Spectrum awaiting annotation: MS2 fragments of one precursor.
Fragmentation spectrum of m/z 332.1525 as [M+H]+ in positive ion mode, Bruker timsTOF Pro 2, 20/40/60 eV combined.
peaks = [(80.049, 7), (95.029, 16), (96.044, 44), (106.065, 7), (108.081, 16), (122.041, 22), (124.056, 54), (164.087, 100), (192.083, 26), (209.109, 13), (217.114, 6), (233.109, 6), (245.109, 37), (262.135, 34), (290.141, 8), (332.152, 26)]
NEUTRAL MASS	331.1445
PRECURSOR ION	C16H19FN5O2+
FRAGMENTS	164.087 C10H11FN+; 124.056 C7H7FN+; 96.044 C5H6NO+
FORMULA	C16H18FN5O2
GROUPS	amide, lactam, benzene ring, aryl fluoride
SMILES	CC(=O)NCc1cn(C2CCCN(c3cccc(F)c3)C2=O)nn1
NAME	N-({1-[1-(3-fluorophenyl)-2-oxopiperidin-3-yl]-1H-1,2,3-triazol-4-yl}methyl)acetamide
